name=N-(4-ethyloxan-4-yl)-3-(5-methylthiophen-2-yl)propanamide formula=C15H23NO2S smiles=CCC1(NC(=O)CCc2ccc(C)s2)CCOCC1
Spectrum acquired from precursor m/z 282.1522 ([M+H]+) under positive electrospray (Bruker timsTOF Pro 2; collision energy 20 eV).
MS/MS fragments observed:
   peak_mz        int annotation
================================
    95.086          5     C7H11+
   111.027        100     C6H7S+
   113.097         12    C7H13O+
   153.038         45    C8H9OS+
   170.064         87  C8H12NOS+
   282.153          4 C15H24NO2S+
